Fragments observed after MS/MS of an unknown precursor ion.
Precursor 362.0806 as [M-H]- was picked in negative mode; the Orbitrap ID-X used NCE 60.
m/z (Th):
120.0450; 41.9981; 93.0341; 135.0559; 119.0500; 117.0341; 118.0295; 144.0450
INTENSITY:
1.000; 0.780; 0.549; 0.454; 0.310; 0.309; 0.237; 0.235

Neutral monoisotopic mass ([M-H]-): 362.0806 + 1.0073 = 363.0879 Da
Mass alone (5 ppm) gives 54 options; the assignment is C16H17N3O5S, error -2.8 ppm, RDBE 10.
Fragment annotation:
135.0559 C7H7N2O-, loss of C9H9NO4S
120.0450 C7H6NO-, loss of C9H10N2O4S
119.0500 C8H7O-, loss of C8H9N3O4S
93.0341 C6H5O-, loss of C10H11N3O4S
41.9981 CNO-, loss of C15H16N2O4S; cyanate
We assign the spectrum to cefadroxil, formula C16H17N3O5S, SMILES CC1=C(C(=O)O)N2C(=O)C(NC(=O)C(N)c3ccc(O)cc3)C2SC1.
Into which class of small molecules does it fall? Lactams / Beta lactams
